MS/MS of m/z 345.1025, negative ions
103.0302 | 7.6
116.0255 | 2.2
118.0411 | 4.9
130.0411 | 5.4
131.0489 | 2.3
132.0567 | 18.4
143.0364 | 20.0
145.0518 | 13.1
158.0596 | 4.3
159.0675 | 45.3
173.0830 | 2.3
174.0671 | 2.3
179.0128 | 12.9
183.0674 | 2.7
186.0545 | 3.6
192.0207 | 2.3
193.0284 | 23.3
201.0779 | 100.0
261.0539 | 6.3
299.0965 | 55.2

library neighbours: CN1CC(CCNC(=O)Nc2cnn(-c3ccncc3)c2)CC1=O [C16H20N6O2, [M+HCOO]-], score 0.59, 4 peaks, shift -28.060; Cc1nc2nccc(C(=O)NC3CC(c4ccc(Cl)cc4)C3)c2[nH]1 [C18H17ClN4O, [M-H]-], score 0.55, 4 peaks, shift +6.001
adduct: [M+HCOO]-
neutral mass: 300.1045
formula: C15H16N4OS
smiles: CC(O)(CNc1ncnc2cnccc12)Cc1ccsc1
instrument: Orbitrap ID-X, MSn scans merged into one pseudo-MS2
collision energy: stepped or merged NCE 20/30/40/60
